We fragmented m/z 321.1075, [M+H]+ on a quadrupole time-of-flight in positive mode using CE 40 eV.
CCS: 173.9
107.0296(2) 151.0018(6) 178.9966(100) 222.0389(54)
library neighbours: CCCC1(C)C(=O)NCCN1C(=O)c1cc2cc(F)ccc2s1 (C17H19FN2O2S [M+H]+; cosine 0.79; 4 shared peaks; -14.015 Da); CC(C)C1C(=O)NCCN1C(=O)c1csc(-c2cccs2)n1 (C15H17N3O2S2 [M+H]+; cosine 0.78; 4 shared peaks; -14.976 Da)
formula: C16H17FN2O2S
fragments: 222.0389 C11H9FNOS+; 178.9966 C9H4FOS+; 151.0018 C8H4FS+
groups: amide, lactam, benzene ring, piperazine, thiophene, aryl fluoride
smiles: CCCC1C(=O)NCCN1C(=O)c1cc2cc(F)ccc2s1
